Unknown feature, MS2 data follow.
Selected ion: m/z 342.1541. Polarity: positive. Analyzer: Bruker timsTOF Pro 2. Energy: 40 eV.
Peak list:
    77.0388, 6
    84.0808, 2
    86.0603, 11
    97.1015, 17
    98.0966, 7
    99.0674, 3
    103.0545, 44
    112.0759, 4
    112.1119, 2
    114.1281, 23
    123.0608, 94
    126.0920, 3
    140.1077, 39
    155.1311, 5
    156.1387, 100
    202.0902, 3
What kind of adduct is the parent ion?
[M+H]+
Precursor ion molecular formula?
C17H25FNO3S+
Which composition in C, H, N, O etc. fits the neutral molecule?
C17H24FNO3S
Structure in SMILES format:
CC1CCCC(C)N1C(=O)CS(=O)(=O)C(C)c1cccc(F)c1
